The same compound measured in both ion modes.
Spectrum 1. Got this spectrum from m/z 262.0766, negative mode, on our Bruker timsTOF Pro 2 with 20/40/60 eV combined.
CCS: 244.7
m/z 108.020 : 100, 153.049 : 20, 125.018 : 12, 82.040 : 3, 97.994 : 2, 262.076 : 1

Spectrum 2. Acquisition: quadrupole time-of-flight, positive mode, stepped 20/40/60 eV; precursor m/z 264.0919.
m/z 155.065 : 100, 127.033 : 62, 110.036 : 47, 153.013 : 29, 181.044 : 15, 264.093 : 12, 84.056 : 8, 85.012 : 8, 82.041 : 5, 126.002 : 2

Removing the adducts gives 263.0839 from 262.0766 as [M-H]-; 263.0846 from 264.0919 as [M+H]+.
FORMULA: C11H13N5OS
FRAGMENTS: from the [M+H]+ precursor, 181.044 C8H9N2OS+, 155.065 C7H11N2S+, 153.013 C6H5N2OS+, 127.033 C5H7N2S+, 110.036 C4H4N3O+
SMILES: C(=O)(Nc1cc[nH]n1)Nc1nc(C2CCC2)cs1
NAME: 1-(4-cyclobutyl-1,3-thiazol-2-yl)-3-(1H-pyrazol-3-yl)urea
